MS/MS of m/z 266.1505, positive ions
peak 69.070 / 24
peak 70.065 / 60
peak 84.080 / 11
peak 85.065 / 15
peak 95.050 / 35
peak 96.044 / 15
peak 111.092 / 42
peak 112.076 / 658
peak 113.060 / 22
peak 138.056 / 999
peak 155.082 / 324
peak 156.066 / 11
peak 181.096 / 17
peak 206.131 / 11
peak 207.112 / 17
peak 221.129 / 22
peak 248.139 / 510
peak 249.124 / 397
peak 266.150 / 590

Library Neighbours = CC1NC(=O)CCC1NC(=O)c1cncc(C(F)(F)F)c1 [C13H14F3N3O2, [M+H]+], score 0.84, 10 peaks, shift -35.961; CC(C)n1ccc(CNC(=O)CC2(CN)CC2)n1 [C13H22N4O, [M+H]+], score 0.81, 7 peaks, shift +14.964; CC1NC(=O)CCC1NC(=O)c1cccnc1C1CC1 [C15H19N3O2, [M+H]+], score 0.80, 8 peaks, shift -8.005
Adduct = [M+H]+
Formula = C13H19N3O3
Fragments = 248.139 C13H18N3O2+; 138.056 C7H8NO2+; 112.076 C6H10NO+
Groups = amide, lactam
Smiles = CCc1nc(C(=O)NC2CCC(=O)NC2C)c(C)o1
Instrument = Bruker timsTOF Pro 2
Collision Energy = 20 eV
Ccs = 165.3
